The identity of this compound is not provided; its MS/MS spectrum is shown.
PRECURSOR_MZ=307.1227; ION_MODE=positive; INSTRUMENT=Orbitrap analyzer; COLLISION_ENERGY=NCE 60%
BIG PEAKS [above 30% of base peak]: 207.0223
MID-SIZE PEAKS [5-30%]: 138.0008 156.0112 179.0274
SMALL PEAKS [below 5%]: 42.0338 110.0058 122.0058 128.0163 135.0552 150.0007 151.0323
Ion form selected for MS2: [M+H]+. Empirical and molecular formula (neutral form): C14H18N4O2S. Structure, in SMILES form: Cc1c(C(=O)N2CCN(C)CC2)sc2ncn(C)c(=O)c12.
